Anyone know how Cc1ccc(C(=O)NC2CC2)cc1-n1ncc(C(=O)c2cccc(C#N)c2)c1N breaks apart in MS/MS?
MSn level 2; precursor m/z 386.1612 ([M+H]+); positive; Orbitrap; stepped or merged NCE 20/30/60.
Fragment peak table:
Product m/z | RA [%] | Ion
89.038 | 52 | C7H5+
95.024 | 5 | C4H3N2O+
104.049 | 12 | C7H6N+
120.044 | 11 | 
130.029 | 83 | C8H4NO+
130.040 | 13 | 
131.060 | 5 | 
170.071 | 12 | C10H8N3+
171.079 | 31 | C10H9N3+
198.066 | 5 | C11H8N3O+
199.074 | 9 | 
256.088 | 3 | C17H10N3+
301.110 | 7 | C18H13N4O+
329.104 | 100 | C19H13N4O2+
347.114 | 25 | 
386.161 | 40 | C22H20N5O2+
